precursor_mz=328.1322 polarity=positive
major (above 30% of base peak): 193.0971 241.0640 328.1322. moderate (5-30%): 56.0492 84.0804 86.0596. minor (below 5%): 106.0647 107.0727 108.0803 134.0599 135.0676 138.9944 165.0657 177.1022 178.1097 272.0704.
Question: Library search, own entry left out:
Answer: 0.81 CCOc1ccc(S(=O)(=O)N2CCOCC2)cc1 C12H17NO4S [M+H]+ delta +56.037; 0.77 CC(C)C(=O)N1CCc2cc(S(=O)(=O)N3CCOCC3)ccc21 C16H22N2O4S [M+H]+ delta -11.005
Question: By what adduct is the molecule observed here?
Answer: [M+H]+
Question: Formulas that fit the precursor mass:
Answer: C14H21N3O4S (-1.1 ppm), C12H15F2N7O2 (-1.9 ppm), C16H22ClNO4 (+3.6 ppm), C14H19ClFN5O (-4.0 ppm), C11H22FN3O5S (-4.6 ppm); 24 CHNOPSFCl formulas within 5 ppm
Question: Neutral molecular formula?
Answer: C14H21N3O4S
Question: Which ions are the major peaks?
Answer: 241.0640 C10H13N2O3S+; 177.1022 C10H13N2O+; 135.0676 C8H9NO+; 134.0599 C8H8NO+; 106.0647 C7H8N+; 86.0596 C4H8NO+; 84.0804 C5H10N+; 56.0492 C3H6N+
Question: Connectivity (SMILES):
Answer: CCN1CCCn2cc(S(=O)(=O)N3CCOCC3)cc2C1=O
Question: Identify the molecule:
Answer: 2-ETHYL-8-(MORPHOLINE-4-SULFONYL)-1H,2H,3H,4H,5H-PYRROLO[1,2-A][1,4]DIAZEPIN-1-ONE
Question: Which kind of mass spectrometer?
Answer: Orbitrap ID-X
Question: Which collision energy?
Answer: merged NCE 20/30/60
